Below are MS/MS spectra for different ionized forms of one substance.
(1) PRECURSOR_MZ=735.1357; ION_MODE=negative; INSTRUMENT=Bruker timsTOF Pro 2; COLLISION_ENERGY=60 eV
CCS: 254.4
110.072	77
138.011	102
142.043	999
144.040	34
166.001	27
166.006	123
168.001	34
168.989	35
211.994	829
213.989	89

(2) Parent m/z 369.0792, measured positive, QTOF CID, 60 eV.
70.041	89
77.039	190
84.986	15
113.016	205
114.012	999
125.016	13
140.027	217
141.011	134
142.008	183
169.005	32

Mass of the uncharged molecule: 368.0715 from 735.1357 as [2M-H]-; 368.0719 from 369.0792 as [M+H]+.
Identify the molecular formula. C15H17ClN4O3S. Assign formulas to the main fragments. from the [2M-H]- precursor, 166.006 C8H5ClNO-, 142.043 C7H9ClN-, 138.011 C7H5ClN-, 110.072 C5H8N3-. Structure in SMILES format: CC(C)n1cnnc1SCC(=O)NC(C(=O)O)c1ccc(Cl)cc1. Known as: 2-(4-chlorophenyl)-2-(2-{[4-(propan-2-yl)-4H-1,2,4-triazol-3-yl]sulfanyl}acetamido)acetic acid.
